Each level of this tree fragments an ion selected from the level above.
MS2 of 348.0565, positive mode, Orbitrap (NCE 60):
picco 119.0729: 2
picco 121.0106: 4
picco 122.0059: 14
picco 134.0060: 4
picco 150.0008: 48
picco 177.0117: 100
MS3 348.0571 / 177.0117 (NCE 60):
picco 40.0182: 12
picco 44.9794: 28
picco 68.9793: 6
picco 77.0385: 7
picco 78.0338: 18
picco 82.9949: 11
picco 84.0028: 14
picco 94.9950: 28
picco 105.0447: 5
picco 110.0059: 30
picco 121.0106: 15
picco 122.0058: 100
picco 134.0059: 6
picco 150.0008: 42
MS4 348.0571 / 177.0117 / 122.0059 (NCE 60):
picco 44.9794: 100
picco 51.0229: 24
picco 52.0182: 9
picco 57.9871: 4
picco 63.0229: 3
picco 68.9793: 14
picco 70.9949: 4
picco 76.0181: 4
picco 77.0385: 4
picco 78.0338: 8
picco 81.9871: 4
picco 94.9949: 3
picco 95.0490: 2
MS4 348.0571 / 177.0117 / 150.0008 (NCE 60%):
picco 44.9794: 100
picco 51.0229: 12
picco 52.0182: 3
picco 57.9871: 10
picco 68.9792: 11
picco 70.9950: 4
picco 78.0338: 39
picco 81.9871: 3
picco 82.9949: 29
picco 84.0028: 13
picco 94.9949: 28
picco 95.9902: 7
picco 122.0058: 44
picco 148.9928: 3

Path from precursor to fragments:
C16H15ClN3O2S+, minus C8H10ClNO gives C8H5N2OS+, minus C2HNO gives C6H4NS+
C16H15ClN3O2S+, minus C8H10ClNO gives C8H5N2OS+, minus CHN gives C7H4NOS+
Ionization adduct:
[M+H]+
Which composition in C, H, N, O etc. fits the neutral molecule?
C16H14ClN3O2S
Output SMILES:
O=C(NCC(O)c1cccc(Cl)c1)c1cn[nH]c1-c1ccsc1
